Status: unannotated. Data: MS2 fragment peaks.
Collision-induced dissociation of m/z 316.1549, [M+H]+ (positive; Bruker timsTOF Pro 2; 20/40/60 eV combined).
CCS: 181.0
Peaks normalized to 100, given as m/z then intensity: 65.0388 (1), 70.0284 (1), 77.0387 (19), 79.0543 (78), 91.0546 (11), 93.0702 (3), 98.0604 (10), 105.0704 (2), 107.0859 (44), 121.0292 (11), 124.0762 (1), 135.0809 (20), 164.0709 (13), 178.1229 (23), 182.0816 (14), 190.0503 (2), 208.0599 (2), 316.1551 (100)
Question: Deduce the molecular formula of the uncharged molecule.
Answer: C18H21NO4
Question: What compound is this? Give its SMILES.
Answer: O=C(O)c1ccc(OCCNC(=O)C2CC3CC2C2CC32)cc1
